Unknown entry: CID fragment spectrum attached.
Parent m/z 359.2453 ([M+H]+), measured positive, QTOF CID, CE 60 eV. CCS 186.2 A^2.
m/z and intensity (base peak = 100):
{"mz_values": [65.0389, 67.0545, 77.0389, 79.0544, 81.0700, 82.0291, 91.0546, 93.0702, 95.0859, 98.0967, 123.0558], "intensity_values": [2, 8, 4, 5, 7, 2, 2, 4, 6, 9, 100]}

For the [M+H]+ case the neutral comes to 359.2453 - 1.0073 = 358.2380 Da.
Elemental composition C20H30N4O2 (+3.2 ppm, RDBE 8), picked from 21 formulas within 10 ppm.
Interpreting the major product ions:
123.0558 C6H7N2O+, loss of C14H24N2O
98.0967 C6H12N+, loss of C14H19N3O2
95.0859 C7H11+, loss of C13H20N4O2
93.0702 C7H9+, loss of C13H22N4O2
81.0700 C6H9+, loss of C14H22N4O2
79.0544 C6H7+, loss of C14H24N4O2
67.0545 C5H7+, loss of C15H24N4O2
The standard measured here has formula C20H30N4O2 and structure Cc1nn(C)cc1C(=O)NC1(C)CCCN(C(=O)C2(C3CCC3)CC2)C1.
